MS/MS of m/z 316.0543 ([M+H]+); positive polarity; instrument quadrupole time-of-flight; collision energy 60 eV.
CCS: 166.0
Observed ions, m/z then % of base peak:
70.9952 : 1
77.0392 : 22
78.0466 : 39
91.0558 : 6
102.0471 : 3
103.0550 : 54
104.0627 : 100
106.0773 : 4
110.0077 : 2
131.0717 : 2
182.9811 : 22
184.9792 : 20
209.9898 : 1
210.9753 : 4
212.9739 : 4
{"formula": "C13H18BrNO3", "smiles": "Cc1cc(C(=O)NC(C)(CO)CO)c(C)cc1Br"}
